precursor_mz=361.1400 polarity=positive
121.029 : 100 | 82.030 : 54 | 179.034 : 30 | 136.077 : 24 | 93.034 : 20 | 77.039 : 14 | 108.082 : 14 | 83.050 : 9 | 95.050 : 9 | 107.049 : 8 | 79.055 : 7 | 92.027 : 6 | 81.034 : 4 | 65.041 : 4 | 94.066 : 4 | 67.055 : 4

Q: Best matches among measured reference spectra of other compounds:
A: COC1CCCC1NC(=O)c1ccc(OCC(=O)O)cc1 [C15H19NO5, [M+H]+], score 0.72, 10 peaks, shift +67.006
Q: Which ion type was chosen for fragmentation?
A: [M+H]+
Q: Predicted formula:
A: C18H20N2O6
Q: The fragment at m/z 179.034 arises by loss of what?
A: C9H14N2O2
Q: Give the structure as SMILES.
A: Cc1cc(C2(NC(=O)c3ccc(OCC(=O)O)cc3)CCOCC2)on1
Q: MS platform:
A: Bruker timsTOF Pro 2
Q: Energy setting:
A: 60 eV
Q: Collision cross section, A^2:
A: 189.2
